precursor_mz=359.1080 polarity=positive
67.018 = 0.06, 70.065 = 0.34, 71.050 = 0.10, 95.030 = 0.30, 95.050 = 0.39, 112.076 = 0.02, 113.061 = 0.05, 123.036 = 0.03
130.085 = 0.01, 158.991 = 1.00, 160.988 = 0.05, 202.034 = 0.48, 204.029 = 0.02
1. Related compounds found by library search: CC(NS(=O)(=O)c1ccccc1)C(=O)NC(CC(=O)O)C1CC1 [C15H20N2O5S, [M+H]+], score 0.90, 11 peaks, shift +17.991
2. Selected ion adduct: [M+H]+
3. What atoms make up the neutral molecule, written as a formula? C15H19FN2O5S
4. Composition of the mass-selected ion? C15H20FN2O5S+
5. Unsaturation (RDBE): 7
6. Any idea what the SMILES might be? S(=O)(=O)(NC(C)C(=O)NC1(CC(=O)O)CCC1)c1ccc(F)cc1
7. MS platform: Bruker timsTOF Pro 2
8. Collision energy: 40 eV
9. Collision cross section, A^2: 178.6
